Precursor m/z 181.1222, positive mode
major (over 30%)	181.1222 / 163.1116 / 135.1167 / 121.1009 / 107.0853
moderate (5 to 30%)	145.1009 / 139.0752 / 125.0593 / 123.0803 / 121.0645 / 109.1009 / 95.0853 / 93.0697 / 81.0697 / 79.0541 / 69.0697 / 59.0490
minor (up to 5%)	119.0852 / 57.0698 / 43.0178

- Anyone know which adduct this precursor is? [M+H]+
- Formula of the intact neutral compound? C11H16O2
- Classification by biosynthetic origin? Terpenoids; Apocarotenoids
- Substructures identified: lactone
- What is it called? Dihydroactinidiolide
- 2D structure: CC1(C)CCCC2(C)OC(=O)C=C12
- Which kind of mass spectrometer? Orbitrap ID-X
- Which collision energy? NCE 30%
